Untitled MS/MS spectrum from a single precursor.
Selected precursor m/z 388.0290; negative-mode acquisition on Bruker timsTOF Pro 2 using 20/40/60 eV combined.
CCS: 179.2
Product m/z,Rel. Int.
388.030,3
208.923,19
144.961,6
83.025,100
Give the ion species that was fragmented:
[M-H]-
How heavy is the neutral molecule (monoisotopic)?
389.0368
Precursor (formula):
C15H16Cl2N3O3S-
Fragment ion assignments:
208.923 C6H3Cl2O2S-; 144.961 C6H3Cl2-; 83.025 C3H3N2O-
m/z 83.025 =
C3H3N2O-
Which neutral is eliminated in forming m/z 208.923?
C9H13N3O
Determine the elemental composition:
C15H17Cl2N3O3S
Double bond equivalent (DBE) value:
8
Can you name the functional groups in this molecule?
sulfonamide, benzene ring, aryl chloride
Putative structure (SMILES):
o1nc(C2(NS(=O)(=O)c3cc(Cl)cc(Cl)c3)CCCCC2)nc1C
